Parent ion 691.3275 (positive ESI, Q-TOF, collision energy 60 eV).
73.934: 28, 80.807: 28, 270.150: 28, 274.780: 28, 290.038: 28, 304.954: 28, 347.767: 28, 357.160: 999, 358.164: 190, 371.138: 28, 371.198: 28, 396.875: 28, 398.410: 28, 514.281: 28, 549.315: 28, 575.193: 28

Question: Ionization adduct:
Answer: [2M+Na]+
Question: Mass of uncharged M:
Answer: 334.1693
Question: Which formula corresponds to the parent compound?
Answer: C18H23FN2O3
Question: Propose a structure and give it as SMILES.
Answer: NC(=O)C1CN(C(=O)C2(c3cccc(F)c3)CCCCC2)CCO1
